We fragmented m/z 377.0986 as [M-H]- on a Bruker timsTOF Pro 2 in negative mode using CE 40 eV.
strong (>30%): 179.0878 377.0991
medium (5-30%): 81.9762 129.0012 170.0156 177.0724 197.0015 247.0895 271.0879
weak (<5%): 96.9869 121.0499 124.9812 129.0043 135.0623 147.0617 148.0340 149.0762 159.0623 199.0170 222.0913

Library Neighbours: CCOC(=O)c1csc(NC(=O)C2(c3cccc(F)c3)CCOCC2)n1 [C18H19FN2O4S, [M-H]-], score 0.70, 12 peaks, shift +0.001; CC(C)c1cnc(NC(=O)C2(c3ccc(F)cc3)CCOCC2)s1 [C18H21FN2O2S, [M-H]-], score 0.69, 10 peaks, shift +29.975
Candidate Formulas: C14H22ClF3O6 (+0.5 ppm), C18H19FN2O4S (+2.4 ppm), C10H16ClFN10O3 (-5.5 ppm), C12H28Cl2N4OS2 (-6.0 ppm); 149 CHNOPSFCl formulas within 10 ppm
Formula: C18H19FN2O4S
Groups: ester, amide, benzene ring, thiazole, aryl fluoride
Smiles: CCOC(=O)c1csc(NC(=O)C2(c3ccc(F)cc3)CCOCC2)n1
